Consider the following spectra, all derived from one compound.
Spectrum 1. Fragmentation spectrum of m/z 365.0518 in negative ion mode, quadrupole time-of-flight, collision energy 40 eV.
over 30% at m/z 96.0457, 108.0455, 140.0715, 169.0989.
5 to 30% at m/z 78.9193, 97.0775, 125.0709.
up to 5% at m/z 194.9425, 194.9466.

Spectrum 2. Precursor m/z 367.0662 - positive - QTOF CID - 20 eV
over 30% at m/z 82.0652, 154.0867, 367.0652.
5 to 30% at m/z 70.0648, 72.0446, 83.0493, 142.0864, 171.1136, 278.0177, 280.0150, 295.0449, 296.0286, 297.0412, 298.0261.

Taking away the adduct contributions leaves 366.0591 from 365.0518 as [M-H]-; 366.0589 from 367.0662 as [M+H]+.
{"formula": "C16H19BrN2O3", "fragments": "from the [M-H]- precursor, 169.0989 C8H13N2O2-, 140.0715 C7H10NO2-, 108.0455 C6H6NO-, 96.0457 C5H6NO-, 78.9193 Br-", "smiles": "C1CC2(CCN1C(=O)Cc1ccc(Br)cc1)NC(=O)C(C)O2"}
